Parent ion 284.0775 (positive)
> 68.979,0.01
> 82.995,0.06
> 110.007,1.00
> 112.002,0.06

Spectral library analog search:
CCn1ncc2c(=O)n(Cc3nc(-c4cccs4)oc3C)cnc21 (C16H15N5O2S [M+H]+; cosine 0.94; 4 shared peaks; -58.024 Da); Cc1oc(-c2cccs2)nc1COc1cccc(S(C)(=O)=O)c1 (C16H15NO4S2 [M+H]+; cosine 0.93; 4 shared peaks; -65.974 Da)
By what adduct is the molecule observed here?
[M+H]+
Which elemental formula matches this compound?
C13H17NO2S2
Q: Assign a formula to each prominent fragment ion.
110.007 C5H4NS+; 82.995 C4H3S+
Which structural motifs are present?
thiophene
Compound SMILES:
CCCCS(=O)Cc1nc(-c2ccsc2)oc1C
Which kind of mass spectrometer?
Bruker timsTOF Pro 2
Which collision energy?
60 eV
CCS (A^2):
164.2
